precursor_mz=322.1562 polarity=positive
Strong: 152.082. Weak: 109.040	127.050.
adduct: [M+H]+
candidate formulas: C16H20FN3O3 (+0.2 ppm), C17H24NO3P (-1.4 ppm), C18H24ClNO2 (-2.0 ppm), C11H23F4N3OS (-2.7 ppm), C19H19N3O2 (+3.7 ppm); 19 CHNOPSFCl formulas within 5 ppm
formula: C19H19N3O2
fragments: 152.082 C7H10N3O+
smiles: c1cccc(-c2ccccc2)c1OCCNC(=O)c1cc(C)[nH]n1
instrument: Orbitrap ID-X
collision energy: NCE 20%
